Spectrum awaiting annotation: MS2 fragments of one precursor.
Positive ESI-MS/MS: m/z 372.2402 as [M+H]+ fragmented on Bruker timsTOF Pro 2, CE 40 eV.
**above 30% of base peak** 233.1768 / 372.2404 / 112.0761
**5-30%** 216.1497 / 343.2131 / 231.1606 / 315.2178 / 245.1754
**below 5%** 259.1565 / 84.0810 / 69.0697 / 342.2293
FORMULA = C20H29N5O2
GROUPS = amide; lactam; aniline nitrogen; piperidine; pyrrolidine; pyrimidine
NAME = 5-methyl-5-{4-[4-(pyrrolidin-1-yl)pyrimidin-2-yl]piperidine-1-carbonyl}piperidin-2-one
SMILES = CC1(C(=O)N2CCC(c3nccc(N4CCCC4)n3)CC2)CCC(=O)NC1
